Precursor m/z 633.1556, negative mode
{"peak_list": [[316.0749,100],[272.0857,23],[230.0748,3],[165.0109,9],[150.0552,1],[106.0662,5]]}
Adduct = [2M-H]-
Neutral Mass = 317.0819
Formula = C17H16ClNO3
Name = 3-[3-(3-chlorophenyl)propanamido]-4-methylbenzoic acid
Smiles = Cc1ccc(C(=O)O)cc1NC(=O)CCc1cccc(Cl)c1
Instrument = Bruker timsTOF Pro 2
Collision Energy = 40 eV
Ccs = 248.6
